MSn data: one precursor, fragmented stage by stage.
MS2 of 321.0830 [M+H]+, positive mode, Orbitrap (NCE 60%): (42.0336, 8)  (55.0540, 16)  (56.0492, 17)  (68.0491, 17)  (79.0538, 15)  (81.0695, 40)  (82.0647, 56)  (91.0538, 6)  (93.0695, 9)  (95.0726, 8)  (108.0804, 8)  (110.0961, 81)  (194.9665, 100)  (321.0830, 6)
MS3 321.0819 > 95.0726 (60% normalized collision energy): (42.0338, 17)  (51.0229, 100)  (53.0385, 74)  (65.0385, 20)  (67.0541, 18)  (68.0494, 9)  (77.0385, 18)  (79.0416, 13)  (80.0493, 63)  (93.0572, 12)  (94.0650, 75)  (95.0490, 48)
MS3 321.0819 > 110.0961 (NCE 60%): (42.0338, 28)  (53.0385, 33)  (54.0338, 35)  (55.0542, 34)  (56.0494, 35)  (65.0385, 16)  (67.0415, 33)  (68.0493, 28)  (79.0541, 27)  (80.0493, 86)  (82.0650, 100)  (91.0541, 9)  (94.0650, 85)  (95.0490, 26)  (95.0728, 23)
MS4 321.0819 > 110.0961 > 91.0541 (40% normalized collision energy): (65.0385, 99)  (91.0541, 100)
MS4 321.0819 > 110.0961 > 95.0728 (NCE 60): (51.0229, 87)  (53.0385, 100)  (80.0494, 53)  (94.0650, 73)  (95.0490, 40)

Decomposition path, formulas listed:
C16H18ClN2OS+ -(C10H9ClNOS)-> C6H9N+
C16H18ClN2OS+ -(C9H6ClNOS)-> C7H12N+ -(H5N)-> C7H7+
C16H18ClN2OS+ -(C9H6ClNOS)-> C7H12N+ -(CH3)-> C6H9N+
{"formula": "C16H17ClN2OS", "smiles": "O=C(NC1CN2CCC1CC2)c1cc2cccc(Cl)c2s1", "name": "Encenicline"}
